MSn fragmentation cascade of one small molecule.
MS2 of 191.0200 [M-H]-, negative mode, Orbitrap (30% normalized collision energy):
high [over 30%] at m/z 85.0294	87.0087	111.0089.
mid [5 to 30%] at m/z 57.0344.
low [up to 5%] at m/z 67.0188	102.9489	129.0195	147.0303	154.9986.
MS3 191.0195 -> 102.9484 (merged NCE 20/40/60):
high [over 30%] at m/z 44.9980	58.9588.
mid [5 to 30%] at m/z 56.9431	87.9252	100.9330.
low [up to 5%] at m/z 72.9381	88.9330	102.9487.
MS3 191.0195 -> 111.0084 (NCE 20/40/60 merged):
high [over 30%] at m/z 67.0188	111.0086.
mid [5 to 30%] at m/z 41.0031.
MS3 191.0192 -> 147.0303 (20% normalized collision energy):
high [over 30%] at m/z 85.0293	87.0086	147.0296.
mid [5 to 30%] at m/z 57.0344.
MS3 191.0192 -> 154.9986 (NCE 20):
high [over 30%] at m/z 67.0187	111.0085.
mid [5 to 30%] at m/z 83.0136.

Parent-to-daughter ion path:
C6H7O7- -(CH4O4)-> C5H3O3-
C6H7O7- -(CO2)-> C5H7O5-
C6H7O7- -(H4O2)-> C6H3O5-
What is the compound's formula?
C6H8O7
Inferred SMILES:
O=C(O)CC(O)(CC(=O)O)C(=O)O
Identify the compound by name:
citric acid
List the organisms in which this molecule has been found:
Caenorhabditis elegans, Aronia melanocarpa, Vaccinium macrocarpon and others
